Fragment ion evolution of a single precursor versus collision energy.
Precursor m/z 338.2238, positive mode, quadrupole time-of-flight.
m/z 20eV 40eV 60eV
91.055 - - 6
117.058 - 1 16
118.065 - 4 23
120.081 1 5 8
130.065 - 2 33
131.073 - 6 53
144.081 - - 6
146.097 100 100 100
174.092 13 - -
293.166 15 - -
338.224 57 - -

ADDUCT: [M+H]+
FRAGMENTS: 293.166 C19H21N2O+; 174.092 C11H12NO+; 146.097 C10H12N+; 131.073 C9H9N+; 130.065 C9H8N+; 118.065 C8H8N+; 117.058 C8H7N+
FORMULA: C21H27N3O
SMILES: CN(C)CCc1ccc(NC(=O)C2CCN(C)c3ccccc32)cc1
